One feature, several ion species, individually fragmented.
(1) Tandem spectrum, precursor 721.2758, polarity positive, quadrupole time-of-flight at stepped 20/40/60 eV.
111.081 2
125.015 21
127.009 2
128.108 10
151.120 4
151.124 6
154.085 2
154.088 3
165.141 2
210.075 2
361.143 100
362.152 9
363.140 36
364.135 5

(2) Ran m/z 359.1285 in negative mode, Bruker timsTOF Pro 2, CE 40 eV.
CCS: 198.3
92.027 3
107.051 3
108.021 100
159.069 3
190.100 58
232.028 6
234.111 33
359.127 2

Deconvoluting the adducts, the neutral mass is 360.1343 from 721.2758 as [2M+H]+; 360.1358 from 359.1285 as [M-H]-.
{"formula": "C18H21ClN4O2", "fragments": "from the [M-H]- precursor, 234.111 C11H14N4O2-; 232.028 C11H7ClN3O-; 159.069 C8H7N4-; 108.021 C4H2N3O-", "smiles": "O=C(Nc1cnn(Cc2ccc(Cl)cc2)c1)N1CCC2(CCOC2)C1"}
